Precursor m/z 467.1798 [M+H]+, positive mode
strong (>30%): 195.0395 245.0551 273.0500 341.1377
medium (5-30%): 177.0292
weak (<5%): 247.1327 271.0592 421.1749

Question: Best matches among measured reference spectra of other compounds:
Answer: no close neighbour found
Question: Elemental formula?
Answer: C25H26N2O7
Question: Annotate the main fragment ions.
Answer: 421.1749 C24H25N2O5+; 341.1377 C20H21O5+; 273.0500 C13H9N2O5+; 245.0551 C12H9N2O4+; 195.0395 C8H7N2O4+; 177.0292 C8H5N2O3+
Question: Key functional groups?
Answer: lactam; ketone; methoxy; benzene ring; furan
Question: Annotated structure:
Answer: COc1cc(C2C(C(=O)c3ccco3)=C(O)C(=O)N2c2cc(C)on2)ccc1OCCC(C)C
Question: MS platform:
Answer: Orbitrap ID-X
Question: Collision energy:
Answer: 20% (normalized)
